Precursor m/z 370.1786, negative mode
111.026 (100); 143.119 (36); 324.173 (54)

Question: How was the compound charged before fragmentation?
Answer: [M+HCOO]-
Question: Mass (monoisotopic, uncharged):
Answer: 325.1802
Question: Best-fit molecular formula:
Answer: C16H24FN3O3
Question: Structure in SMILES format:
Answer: CC(C)(C)NC(=O)CN(C)C(=O)NCCOc1ccc(F)cc1
Question: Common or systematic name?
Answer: N-tert-butyl-2-({[2-(4-fluorophenoxy)ethyl]carbamoyl}(methyl)amino)acetamide
Question: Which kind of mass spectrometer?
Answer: Bruker timsTOF Pro 2
Question: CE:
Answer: 20 eV
Question: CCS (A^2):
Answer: 189.3
